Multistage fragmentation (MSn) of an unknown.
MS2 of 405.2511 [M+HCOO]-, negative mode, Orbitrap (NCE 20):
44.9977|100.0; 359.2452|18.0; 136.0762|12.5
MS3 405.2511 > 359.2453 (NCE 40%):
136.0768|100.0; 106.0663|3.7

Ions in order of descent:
C21H33N4O4- -(CH2O2)-> C20H31N4O2-
FORMULA	C20H32N4O2
SMILES	COCc1cccc(NC(=O)NC2CCN(C3CCN(C)CC3)CC2)c1
